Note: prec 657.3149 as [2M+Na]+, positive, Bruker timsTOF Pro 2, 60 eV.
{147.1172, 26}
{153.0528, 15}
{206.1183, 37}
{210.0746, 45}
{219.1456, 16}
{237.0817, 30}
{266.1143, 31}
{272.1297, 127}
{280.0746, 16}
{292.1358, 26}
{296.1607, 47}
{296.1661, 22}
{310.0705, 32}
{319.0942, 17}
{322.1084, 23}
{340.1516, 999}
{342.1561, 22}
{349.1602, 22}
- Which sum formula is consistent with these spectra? C18H23NO4
- What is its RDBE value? 8
- Structural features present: carboxylic acid; amide; benzene ring; piperidine
- Annotation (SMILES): CCOC1CC1C(=O)N1CCC(C(=O)O)(c2ccccc2)CC1
